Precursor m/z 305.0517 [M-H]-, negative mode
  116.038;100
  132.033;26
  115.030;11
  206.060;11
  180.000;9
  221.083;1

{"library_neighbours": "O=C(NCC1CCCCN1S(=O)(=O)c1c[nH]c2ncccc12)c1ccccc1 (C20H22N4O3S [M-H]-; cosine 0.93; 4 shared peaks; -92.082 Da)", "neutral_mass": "306.0587", "formula": "C13H11FN4O2S", "fragments": "180.000 C7H4N2O2S-, 116.038 C7H4N2-, 115.030 C7H3N2-", "smiles": "CN(c1ncccc1F)S(=O)(=O)c1c[nH]c2ncccc12", "name": "N-(3-fluoropyridin-2-yl)-N-methyl-1H-pyrrolo[2,3-b]pyridine-3-sulfonamide", "instrument": "Bruker timsTOF Pro 2", "collision_energy": "40 eV", "ccs": "160.8"}
